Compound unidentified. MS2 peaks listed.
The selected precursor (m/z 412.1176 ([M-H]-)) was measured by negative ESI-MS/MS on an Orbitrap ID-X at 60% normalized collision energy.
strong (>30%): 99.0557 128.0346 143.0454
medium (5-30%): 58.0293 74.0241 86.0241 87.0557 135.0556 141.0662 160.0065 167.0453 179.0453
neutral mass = 413.1257
precursor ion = C17H22N3O7S-
fragments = 143.0454 C5H7N2O3-; 128.0346 C5H6NO3-; 99.0557 C4H7N2O-
diagnostic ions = 74.0241 = glycinate
formula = C17H23N3O7S
rdbe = 8
class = Carboxylic acids and derivatives
groups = carboxylic acid; amide; phenol; primary amine; thioether; benzene ring
smiles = NC(CCC(=O)NC(CSCc1ccc(O)cc1)C(=O)NCC(=O)O)C(=O)O
name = S-(4-Hydroxybenzyl)glutathione
reported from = Gastrodia elata
